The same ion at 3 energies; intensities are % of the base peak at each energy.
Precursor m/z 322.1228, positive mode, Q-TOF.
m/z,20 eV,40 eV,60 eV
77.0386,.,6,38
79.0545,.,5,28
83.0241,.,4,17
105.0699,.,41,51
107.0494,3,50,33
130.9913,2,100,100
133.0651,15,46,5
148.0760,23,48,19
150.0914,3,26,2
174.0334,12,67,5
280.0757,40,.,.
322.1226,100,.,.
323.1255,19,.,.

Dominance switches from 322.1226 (C15H20N3O3S+) to 130.9913 (C3H3N2O2S+) across the collision energy range.
- Give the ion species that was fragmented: [M+H]+
- Annotate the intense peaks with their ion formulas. 280.0757 C12H14N3O3S+, 174.0334 C5H8N3O2S+, 150.0914 C9H12NO+, 148.0760 C9H10NO+, 133.0651 C9H9O+, 130.9913 C3H3N2O2S+, 107.0494 C7H7O+, 105.0699 C8H9+
- Neutral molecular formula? C15H19N3O3S
- Write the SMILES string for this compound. CC(C)n1cc(S(=O)(=O)N2CCOc3ccccc3C2)cn1
- Compound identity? 4-{[1-(propan-2-yl)-1H-pyrazol-4-yl]sulfonyl}-2,3,4,5-tetrahydro-1,4-benzoxazepine
